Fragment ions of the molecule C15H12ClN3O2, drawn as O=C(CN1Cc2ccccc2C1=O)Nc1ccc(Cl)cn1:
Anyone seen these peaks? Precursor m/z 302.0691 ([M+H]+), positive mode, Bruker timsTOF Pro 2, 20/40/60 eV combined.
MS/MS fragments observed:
91.055 17 C7H7+
117.058 2 C8H7N+
118.065 2 C8H8N+
119.049 5 C8H7O+
146.060 100 C9H8NO+
174.056 11 C10H8NO2+
302.070 3 C15H13ClN3O2+
CCS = 167.9
